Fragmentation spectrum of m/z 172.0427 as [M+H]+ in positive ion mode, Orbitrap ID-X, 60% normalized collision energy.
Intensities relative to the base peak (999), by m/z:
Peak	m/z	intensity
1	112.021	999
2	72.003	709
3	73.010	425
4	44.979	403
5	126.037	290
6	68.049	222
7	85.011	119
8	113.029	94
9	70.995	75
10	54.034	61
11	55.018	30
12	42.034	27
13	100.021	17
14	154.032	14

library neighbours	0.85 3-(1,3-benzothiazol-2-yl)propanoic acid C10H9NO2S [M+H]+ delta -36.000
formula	C7H9NO2S
fragments	126.037 C6H8NS+; 113.029 C5H7NS+; 112.021 C5H6NS+
smiles	Cc1csc(CCC(=O)O)n1
name	3-(4-methyl-1,3-thiazol-2-yl)propanoic acid
